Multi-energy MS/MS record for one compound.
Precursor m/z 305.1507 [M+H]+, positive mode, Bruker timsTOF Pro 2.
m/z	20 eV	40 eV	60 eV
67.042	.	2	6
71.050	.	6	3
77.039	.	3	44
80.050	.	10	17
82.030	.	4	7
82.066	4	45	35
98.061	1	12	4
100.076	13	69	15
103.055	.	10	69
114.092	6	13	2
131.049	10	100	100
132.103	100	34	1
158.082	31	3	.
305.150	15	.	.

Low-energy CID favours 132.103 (C6H14NO2+), whereas high-energy CID favours 131.049 (C9H7O+).
Which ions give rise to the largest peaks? 158.082 C7H12NO3+, 132.103 C6H14NO2+, 131.049 C9H7O+, 114.092 C6H12NO+, 103.055 C8H7+, 100.076 C5H10NO+, 98.061 C5H8NO+, 82.066 C5H8N+
What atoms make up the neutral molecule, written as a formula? C16H20N2O4
What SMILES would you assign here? COCC1CC(O)CN1C(=O)NCc1coc2ccccc12
Record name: (2S,4R)-N-[(1-benzofuran-3-yl)methyl]-4-hydroxy-2-(methoxymethyl)pyrrolidine-1-carboxamide
